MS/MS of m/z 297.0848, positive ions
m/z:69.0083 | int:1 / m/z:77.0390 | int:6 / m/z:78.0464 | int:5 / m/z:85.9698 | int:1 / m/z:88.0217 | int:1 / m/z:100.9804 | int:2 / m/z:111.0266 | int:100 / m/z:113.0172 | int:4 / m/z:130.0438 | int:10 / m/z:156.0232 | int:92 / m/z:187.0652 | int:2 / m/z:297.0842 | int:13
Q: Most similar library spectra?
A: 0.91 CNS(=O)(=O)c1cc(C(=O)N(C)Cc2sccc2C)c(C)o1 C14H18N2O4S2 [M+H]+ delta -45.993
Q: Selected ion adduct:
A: [M+H]+
Q: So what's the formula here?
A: C12H16N4OS2
Q: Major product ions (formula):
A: 156.0232 C5H6N3OS+; 130.0438 C4H8N3S+; 113.0172 C4H5N2S+; 111.0266 C6H7S+
Q: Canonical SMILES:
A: CCc1nnc(NC(=O)N(C)Cc2ccc(C)s2)s1
Q: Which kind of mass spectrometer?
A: Bruker timsTOF Pro 2
Q: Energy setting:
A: stepped 20/40/60 eV
Q: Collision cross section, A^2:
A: 168.0
